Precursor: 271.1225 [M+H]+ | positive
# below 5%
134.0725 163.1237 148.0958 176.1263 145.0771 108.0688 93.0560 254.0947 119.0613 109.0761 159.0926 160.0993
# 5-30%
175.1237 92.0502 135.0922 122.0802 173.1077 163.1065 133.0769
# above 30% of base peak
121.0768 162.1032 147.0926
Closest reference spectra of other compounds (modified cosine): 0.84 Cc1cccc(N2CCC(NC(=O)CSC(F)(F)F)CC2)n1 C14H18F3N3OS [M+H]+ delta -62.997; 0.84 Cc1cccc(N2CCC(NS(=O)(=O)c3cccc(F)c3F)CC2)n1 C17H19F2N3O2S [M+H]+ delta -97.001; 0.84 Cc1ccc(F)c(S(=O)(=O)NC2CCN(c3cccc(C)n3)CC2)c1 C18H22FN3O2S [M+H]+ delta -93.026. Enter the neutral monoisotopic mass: 270.1150. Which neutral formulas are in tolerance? C11H24ClO3P (+0.2 ppm), C11H18N4O2S (+0.7 ppm), C11H15F5N2 (-1.2 ppm), C10H22O6S (+5.6 ppm), C12H19N2O3P (+7.0 ppm); 23 CHNOPSFCl formulas within 10 ppm. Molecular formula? C11H18N4O2S. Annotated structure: N1(c2cccc(C)n2)CCC(NS(N)(=O)=O)CC1. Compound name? N-[1-(6-methylpyridin-2-yl)piperidin-4-yl]aminosulfonamide. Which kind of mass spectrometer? Bruker timsTOF Pro 2. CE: 40 eV. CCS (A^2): 154.2.
